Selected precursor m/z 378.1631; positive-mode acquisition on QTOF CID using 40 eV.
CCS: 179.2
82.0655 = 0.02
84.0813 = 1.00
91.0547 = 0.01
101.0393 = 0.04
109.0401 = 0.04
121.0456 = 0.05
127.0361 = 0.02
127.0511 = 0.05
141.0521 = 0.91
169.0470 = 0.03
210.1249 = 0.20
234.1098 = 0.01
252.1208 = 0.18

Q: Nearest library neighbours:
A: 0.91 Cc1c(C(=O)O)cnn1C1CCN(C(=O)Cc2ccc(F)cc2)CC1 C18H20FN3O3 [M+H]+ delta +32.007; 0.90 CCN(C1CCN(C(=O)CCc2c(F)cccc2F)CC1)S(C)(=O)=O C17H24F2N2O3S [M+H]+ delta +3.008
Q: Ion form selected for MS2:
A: [M+H]+
Q: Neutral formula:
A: C19H21F2N3O3
Q: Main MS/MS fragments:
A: 252.1208 C14H16F2NO+; 141.0521 C8H7F2+; 84.0813 C5H10N+
Q: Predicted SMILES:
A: Cc1c(C(=O)O)cnn1C1CCN(C(=O)CCc2cccc(F)c2F)CC1
